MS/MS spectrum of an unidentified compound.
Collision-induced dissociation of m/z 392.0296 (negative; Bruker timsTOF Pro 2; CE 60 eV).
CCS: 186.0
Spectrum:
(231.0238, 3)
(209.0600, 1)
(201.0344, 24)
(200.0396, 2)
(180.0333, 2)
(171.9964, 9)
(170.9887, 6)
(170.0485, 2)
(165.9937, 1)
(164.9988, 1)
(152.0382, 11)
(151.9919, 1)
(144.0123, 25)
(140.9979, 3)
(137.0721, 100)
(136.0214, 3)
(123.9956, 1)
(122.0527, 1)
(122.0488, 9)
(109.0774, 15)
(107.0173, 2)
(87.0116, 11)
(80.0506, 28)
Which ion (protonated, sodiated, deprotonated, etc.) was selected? [M-H]-. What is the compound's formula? C14H14ClF2N3O4S. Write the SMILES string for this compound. CNC(=O)c1cc(S(=O)(=O)Nc2ccc(OC(F)F)c(Cl)c2)cn1C. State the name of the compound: 4-{[3-chloro-4-(difluoromethoxy)phenyl]sulfamoyl}-N,1-dimethyl-1H-pyrrole-2-carboxamide.
